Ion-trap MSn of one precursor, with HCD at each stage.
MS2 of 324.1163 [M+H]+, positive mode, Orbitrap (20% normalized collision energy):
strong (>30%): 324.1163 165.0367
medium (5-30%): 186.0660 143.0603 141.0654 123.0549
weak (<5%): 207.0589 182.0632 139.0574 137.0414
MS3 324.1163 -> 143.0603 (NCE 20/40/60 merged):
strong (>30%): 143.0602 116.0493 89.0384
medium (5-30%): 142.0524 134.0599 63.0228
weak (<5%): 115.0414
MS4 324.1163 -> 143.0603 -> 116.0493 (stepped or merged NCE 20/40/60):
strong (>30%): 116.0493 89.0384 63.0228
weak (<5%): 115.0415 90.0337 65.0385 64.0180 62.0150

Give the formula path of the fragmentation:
C18H18N3OS+ -(C9H11NOS)-> C9H7N2+ -(CHN)-> C8H6N+
Elemental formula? C18H17N3OS
Translate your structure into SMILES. C1CCc2c(C(=O)NN=Cc3c[nH]c4ccccc34)csc2C1
